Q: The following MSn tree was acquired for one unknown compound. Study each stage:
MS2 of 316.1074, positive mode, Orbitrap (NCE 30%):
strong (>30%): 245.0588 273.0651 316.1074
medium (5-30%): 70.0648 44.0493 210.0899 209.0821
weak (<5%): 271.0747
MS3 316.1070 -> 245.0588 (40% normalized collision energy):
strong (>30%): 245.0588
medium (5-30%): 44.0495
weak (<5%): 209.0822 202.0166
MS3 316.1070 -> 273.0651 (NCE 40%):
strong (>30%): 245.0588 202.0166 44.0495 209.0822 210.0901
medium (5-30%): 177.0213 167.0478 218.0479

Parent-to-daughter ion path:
C14H15ClN7+ -(C2H5N)-> C12H10ClN6+
Adduct: [M+H]+
Formula: C14H14ClN7
Smiles: Clc1ccc(-n2nnc3c(N4CCNCC4)ncnc32)cc1
Name: 3-(4-chlorophenyl)-7-(piperazin-1-yl)-3H-[1,2,3]triazolo[4,5-d]pyrimidine
